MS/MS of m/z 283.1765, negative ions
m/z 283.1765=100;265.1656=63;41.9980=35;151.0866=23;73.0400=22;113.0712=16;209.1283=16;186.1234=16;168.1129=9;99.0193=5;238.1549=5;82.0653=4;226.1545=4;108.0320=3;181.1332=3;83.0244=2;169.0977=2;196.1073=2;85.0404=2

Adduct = [M-H]-
Formula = C13H24N4O3
Fragments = 265.1656 C13H21N4O2-; 151.0866 C8H11N2O-; 41.9980 CNO-
Class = Organic acids and derivatives > Carboxylic acids and derivatives > Amino acids, peptides, and analogues
Smiles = CC(C)CC(NC(=O)C1CCCN1)C(=O)NCC(N)=O
Name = Melanostatin
Instrument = Orbitrap ID-X
Collision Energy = merged NCE 20/30/60
